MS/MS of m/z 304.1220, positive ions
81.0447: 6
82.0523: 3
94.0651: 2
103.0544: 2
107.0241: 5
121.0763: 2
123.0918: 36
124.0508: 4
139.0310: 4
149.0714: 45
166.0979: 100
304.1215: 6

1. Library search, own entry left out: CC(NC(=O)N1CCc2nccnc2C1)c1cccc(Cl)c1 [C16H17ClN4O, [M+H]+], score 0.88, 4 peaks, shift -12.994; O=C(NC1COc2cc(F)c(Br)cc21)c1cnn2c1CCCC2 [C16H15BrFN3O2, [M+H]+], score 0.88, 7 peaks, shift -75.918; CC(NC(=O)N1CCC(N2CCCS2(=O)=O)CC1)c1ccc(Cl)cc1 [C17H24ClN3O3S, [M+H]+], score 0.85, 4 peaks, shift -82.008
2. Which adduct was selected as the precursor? [M+H]+
3. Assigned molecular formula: C16H18ClN3O
4. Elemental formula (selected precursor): C16H19ClN3O+
5. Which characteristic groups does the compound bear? amide; benzene ring; imidazole; aryl chloride
6. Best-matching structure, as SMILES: CC(NC(=O)c1cnc2n1CCCC2)c1ccc(Cl)cc1
7. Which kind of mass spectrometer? Bruker timsTOF Pro 2
8. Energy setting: 40 eV
9. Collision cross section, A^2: 178.7
